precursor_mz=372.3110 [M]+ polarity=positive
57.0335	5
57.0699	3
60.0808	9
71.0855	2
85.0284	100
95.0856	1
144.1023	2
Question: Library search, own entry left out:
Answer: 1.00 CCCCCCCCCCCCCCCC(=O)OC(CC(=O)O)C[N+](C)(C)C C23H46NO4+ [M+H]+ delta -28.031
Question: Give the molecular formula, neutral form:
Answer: C21H42NO4+
Question: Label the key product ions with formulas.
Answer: 85.0284 C4H5O2+; 60.0808 C3H10N+; 57.0699 C4H9+; 57.0335 C3H5O+
Question: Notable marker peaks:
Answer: 85.0284 = acylcarnitine marker; 60.0808 = protonated trimethylamine; 57.0699 = butyl cation
Question: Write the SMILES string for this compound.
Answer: CCCCCCCCCCCCCC(=O)OC(CC(=O)O)C[N+](C)(C)C
Question: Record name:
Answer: Tetradecanoylcarnitine
Question: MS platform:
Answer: Orbitrap ID-X
Question: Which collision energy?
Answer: NCE 60
